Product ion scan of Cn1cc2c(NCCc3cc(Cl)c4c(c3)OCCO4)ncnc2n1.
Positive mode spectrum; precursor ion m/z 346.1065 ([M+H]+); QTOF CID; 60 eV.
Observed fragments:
DOMINANT, above 30% of base peak: 106.042, 125.016 [C7H6Cl+], 162.070 | INTERMEDIATE, 5-30%: 78.047, 89.039 [C7H5+], 129.045, 141.012 [C7H6ClO+], 197.037 [C10H10ClO2+]
